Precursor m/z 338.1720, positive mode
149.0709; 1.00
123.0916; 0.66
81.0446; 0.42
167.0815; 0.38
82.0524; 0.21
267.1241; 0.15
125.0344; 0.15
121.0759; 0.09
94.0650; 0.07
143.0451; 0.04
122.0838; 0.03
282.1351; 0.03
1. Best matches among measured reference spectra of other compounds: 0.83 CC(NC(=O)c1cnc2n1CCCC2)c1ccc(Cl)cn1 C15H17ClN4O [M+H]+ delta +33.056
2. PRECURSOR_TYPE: [M+H]+
3. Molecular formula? C17H19N7O
4. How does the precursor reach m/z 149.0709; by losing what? C9H11N5
5. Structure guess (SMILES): CCn1nnnc1-c1cccc(NC(=O)c2cnc3n2CCCC3)c1
6. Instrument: Orbitrap ID-X
7. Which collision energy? NCE 60
